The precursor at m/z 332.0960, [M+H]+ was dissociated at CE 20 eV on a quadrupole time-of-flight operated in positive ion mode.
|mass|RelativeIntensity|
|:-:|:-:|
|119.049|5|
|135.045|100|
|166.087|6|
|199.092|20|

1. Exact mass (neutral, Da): 331.0878
2. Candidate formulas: C18H13N5S (-1.3 ppm), C17H17NO4S (+2.7 ppm), C7H19Cl2N9S (+7.9 ppm), C13H19FN3O2PS (-9.8 ppm); 68 CHNOPSFCl formulas within 10 ppm
3. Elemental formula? C17H17NO4S
4. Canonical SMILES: CN(C(=O)c1cccc(CO)c1)C1CS(=O)(=O)c2ccccc21
